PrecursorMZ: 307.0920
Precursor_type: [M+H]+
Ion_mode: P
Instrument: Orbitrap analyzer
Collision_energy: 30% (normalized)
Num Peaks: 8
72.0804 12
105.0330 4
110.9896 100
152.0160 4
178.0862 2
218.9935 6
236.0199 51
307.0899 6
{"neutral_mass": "306.0861", "formula": "C15H18N2OS2", "fragments": "236.0199 C11H10NOS2+; 218.9935 C11H7OS2+; 152.0160 C7H6NOS+; 110.9896 C5H3OS+; 72.0804 C4H10N+", "neutral_losses": "C4H9N (pyrrolidine) to 236.0199", "groups": "amide; tertiary amine; pyrrolidine; thiophene", "smiles": "C(=O)(NCC(c1ccsc1)N1CCCC1)c1cccs1"}
